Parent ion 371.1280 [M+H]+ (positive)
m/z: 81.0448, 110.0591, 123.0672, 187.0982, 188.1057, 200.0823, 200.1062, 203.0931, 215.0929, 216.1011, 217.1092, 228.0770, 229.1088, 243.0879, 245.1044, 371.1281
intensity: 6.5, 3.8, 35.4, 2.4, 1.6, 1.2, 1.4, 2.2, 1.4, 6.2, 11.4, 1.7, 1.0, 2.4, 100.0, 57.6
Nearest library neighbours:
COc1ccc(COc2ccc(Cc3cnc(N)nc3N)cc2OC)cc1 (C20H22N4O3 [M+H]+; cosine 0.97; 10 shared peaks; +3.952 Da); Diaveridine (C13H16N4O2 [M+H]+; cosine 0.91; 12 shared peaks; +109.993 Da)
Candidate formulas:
C12H21F2N4O5P (-2.8 ppm), C19H19ClN4O2 (+2.9 ppm), C16H23Cl2F3N2 (+4.6 ppm), C12H24ClFN6S2 (+8.3 ppm), C21H22O4S (-8.5 ppm); 116 CHNOPSFCl formulas within 10 ppm
Molecular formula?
C19H19ClN4O2
Write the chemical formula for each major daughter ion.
217.1092 C11H13N4O+; 123.0672 C5H7N4+
Deduced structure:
COc1cc(Cc2cnc(N)nc2N)ccc1OCc1ccc(Cl)cc1
Which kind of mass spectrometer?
Bruker timsTOF Pro 2
Collision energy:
20/40/60 eV combined
CCS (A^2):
180.3
